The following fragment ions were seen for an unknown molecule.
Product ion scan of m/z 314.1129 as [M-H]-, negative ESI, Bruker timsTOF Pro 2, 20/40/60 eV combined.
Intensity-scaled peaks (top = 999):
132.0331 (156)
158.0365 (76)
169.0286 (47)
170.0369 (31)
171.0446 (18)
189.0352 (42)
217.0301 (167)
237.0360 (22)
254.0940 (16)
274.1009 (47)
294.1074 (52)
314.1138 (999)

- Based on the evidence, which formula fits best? C14H16F3N3O2
- Any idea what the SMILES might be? CCCCN(CC(F)(F)F)C(=O)c1ccc2[nH]c(=O)[nH]c2c1
- Best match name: N-butyl-2-oxo-N-(2,2,2-trifluoroethyl)-2,3-dihydro-1H-1,3-benzodiazole-5-carboxamide
